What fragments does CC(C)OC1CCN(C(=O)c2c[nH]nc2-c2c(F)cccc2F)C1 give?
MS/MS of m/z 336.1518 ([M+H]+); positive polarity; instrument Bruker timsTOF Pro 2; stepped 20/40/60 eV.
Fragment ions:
207.037 100 C10H5F2N2O+
336.152 19 C17H20F2N3O2+
130.123 17 C7H16NO+
180.026 12
152.032 8
151.036 7
294.106 4 C14H14F2N3O2+
